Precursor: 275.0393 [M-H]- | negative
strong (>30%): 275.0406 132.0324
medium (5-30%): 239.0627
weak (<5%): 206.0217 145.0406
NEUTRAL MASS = 276.0466
FORMULA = C14H10ClFN2O
FRAGMENTS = 239.0627 C14H8FN2O-, 132.0324 C7H4N2O-
RDBE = 10
SMILES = Cc1ccn(Cc2ccc(F)cc2Cl)c(=O)c1C#N
INSTRUMENT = Bruker timsTOF Pro 2
COLLISION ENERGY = 20 eV
CCS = 160.1
